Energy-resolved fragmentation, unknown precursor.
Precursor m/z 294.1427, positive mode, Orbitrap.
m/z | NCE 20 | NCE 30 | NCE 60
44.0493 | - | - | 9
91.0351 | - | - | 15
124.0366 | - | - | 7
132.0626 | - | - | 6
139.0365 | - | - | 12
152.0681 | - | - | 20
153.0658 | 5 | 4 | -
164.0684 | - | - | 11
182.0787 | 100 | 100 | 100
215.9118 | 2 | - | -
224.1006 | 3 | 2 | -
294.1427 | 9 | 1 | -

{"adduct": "[M+H]+", "fragments": "182.0787 C7H11F3NO+; 164.0684 C7H9F3N+; 152.0681 C6H9F3N+; 139.0365 C5H6F3O+; 91.0351 C4H5F2+", "formula": "C12H18F3N3O2", "smiles": "CCCc1nc(CN2CCCC(O)(C(F)(F)F)C2)no1"}
